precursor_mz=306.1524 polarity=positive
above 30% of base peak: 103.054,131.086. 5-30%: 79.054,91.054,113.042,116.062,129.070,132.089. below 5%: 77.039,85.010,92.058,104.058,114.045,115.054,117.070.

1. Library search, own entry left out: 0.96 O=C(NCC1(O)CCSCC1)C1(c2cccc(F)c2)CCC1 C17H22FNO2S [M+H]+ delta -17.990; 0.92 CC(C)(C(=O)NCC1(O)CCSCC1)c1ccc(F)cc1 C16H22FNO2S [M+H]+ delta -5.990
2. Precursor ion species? [M+H]+
3. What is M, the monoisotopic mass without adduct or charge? 305.1449
4. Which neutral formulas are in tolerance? C11H22F3NO5 (+0.4 ppm), C17H23NO2S (+0.6 ppm), C7H21F2N7O2S (+1.9 ppm), C10H20FN7OS (+5.6 ppm), C9H19F4N5O2 (-7.7 ppm); 25 CHNOPSFCl formulas within 10 ppm
5. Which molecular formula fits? C17H23NO2S
6. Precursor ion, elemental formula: C17H24NO2S+
7. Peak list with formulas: 131.086 C10H11+, 113.042 C6H9S+, 103.054 C8H7+, 91.054 C7H7+, 79.054 C6H7+
8. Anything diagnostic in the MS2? 77.039 = phenyl
9. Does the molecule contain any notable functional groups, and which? amide; alcohol; thioether; benzene ring
10. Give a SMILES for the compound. O=C(NCC1(O)CCSCC1)C1(c2ccccc2)CCC1
11. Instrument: Bruker timsTOF Pro 2
12. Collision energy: 40 eV
13. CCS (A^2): 172.9
